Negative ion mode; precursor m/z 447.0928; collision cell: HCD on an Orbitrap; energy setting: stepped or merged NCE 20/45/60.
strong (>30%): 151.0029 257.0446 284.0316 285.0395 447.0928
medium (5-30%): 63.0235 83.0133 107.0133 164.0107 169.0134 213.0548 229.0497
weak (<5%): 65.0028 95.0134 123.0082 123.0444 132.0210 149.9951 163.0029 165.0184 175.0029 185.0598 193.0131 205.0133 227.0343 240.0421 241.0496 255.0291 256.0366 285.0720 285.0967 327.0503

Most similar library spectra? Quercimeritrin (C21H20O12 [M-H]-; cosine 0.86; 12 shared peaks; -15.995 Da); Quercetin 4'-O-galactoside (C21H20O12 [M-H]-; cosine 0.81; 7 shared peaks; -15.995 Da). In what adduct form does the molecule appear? [M-H]-. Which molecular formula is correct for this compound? C21H20O11. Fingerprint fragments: 151.0029 = flavonoid A-ring RDA ion (1,3A-). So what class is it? Phenylpropanoids and polyketides > Flavonoids > Flavonoid glycosides. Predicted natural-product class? Shikimates and Phenylpropanoids; Flavonoids. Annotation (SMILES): O=c1c(O)c(-c2ccc(O)cc2)oc2cc(OC3OC(CO)C(O)C(O)C3O)cc(O)c12.
